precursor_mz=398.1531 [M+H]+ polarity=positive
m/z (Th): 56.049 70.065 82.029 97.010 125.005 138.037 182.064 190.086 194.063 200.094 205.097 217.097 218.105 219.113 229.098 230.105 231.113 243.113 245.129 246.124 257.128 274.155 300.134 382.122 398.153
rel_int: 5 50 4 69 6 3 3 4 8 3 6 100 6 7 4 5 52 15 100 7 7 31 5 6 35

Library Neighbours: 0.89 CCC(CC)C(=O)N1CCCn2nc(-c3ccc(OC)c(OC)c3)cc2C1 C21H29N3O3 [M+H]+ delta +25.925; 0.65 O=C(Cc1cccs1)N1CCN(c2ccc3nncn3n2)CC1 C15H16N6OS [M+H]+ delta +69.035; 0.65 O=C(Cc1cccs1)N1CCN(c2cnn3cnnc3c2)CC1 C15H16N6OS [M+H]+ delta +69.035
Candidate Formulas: C21H23N3O3S (-0.5 ppm), C13H27N5O5S2 (+1.2 ppm), C29H19NO (-2.1 ppm); 62 CHNOPSFCl formulas within 5 ppm
Formula: C21H23N3O3S
Fragments: 245.129 C14H17N2O2+; 217.097 C12H13N2O2+; 97.010 C5H5S+
Smiles: COc1ccc(-c2cc3n(n2)CCCN(C(=O)Cc2cccs2)C3)cc1OC
Instrument: Orbitrap ID-X
Collision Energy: NCE 45
